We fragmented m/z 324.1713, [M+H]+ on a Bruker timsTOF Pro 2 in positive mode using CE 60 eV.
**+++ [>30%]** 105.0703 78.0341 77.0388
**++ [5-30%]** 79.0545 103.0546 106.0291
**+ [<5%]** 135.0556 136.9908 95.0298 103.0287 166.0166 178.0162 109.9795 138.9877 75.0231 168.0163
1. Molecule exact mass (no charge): 323.1634
2. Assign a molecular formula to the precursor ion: C19H22N3O2+
3. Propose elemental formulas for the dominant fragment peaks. 105.0703 C8H9+; 103.0546 C8H7+; 79.0545 C6H7+; 78.0341 C5H4N+; 77.0388 C6H5+
4. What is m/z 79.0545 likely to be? C6H7+
5. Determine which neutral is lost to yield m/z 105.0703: C11H13N3O2
6. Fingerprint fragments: 77.0388 = phenyl
7. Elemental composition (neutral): C19H21N3O2
8. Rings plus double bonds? 11
9. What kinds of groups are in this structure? amide; benzene ring; pyridine
10. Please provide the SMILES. Cc1cccc(CN(C(=O)CNC(=O)c2ccccn2)C2CC2)c1
